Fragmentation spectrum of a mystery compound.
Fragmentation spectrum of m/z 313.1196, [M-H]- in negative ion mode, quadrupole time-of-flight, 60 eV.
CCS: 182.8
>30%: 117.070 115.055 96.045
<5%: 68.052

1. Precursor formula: C17H17N2O4-
2. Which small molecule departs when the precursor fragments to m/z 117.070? C8H8N2O4
3. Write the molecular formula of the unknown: C17H18N2O4
4. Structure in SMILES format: C(=O)(c1oc(C)nc1C)N1CC(C(=O)O)C(c2ccccc2)C1
